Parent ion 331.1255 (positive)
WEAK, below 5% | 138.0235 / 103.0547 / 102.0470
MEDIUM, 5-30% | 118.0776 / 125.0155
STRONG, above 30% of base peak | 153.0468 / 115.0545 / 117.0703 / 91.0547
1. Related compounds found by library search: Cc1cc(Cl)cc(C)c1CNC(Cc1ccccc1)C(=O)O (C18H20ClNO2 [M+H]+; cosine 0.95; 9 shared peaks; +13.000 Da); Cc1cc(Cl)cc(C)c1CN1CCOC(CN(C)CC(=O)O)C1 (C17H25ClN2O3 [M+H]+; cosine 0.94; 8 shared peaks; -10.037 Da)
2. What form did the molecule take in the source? [M+H]+
3. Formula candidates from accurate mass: C18H16F2N2O2 (+0.7 ppm), C15H23ClN2O2S (+4.1 ppm), C10H21ClF2N6S (-6.9 ppm), C20H23ClS (-8.1 ppm); 66 CHNOPSFCl formulas within 10 ppm
4. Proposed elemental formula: C15H23ClN2O2S
5. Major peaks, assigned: 153.0468 C9H10Cl+, 118.0776 C9H10+, 117.0703 C9H9+, 115.0545 C9H7+, 91.0547 C7H7+
6. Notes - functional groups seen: tertiary amine; sulfonamide; benzene ring; pyrrolidine; aryl chloride
7. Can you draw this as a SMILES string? CCNS(=O)(=O)C1CCN(Cc2c(C)cc(Cl)cc2C)C1
8. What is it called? 1-[(4-chloro-2,6-dimethylphenyl)methyl]-N-ethylpyrrolidine-3-sulfonamide
9. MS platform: Bruker timsTOF Pro 2
10. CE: 60 eV
11. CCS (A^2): 177.2
